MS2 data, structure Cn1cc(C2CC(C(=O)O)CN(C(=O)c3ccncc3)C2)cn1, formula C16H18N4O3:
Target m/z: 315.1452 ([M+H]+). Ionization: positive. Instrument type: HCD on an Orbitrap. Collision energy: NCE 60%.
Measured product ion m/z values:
> 30 % at m/z 106.029 78.034 80.050.
5–30 % at m/z 95.061 79.042 121.076 147.092 96.045 51.023 135.056 94.065 106.065.
≤ 5 % at m/z 132.069 109.076 79.054 120.081.
